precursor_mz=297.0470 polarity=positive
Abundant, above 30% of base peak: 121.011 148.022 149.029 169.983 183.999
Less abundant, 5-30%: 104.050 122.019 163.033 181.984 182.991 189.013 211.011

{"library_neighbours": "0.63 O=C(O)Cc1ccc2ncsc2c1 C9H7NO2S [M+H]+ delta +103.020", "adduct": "[M+H]+", "neutral_mass": "296.0386", "formula": "C13H13ClN2O2S", "fragments": "183.999 C8H7ClNS+; 149.029 C8H7NS+; 148.022 C8H6NS+", "smiles": "Cc1ccc(Cl)c2sc(NC(=O)C3(C)COC3)nc12", "name": "N-(7-chloro-4-methyl-1,3-benzothiazol-2-yl)-3-methyloxetane-3-carboxamide", "instrument": "Bruker timsTOF Pro 2", "collision_energy": "60 eV", "ccs": "164.0"}
